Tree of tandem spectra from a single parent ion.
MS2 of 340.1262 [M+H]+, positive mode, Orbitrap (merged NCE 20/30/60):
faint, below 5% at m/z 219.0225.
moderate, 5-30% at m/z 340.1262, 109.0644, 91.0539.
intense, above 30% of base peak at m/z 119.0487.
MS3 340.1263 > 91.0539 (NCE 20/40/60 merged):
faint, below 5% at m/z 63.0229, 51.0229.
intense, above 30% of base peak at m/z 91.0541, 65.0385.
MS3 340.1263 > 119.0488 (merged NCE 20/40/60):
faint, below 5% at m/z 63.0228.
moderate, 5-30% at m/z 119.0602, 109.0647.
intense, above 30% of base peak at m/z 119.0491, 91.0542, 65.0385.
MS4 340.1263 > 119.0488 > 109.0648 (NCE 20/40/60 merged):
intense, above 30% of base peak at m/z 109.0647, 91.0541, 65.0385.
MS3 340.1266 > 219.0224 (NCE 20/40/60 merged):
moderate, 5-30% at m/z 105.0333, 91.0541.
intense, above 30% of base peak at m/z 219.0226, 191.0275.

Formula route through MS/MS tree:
C16H17F3N3O2+ -(C9H10F3N3O2)-> C7H7+
C16H17F3N3O2+ -(C8H10F3N3O)-> C8H7O+
Formula: C16H16F3N3O2
Smiles: Cc1ccccc1C(=O)N1CCCC(c2nnc(C(F)(F)F)o2)C1
